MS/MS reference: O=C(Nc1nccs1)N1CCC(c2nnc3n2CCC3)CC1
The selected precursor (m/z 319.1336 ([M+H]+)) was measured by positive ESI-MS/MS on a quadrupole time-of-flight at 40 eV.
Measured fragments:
strong (>30%): 193.146 [C10H17N4+]
medium (5-30%): 110.072 [C5H8N3+] 126.997 [C4H3N2OS+] 176.119 [C10H14N3+] 191.130 [C10H15N4+]
weak (<5%): 82.066 [C5H8N+]
Collision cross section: 171.0
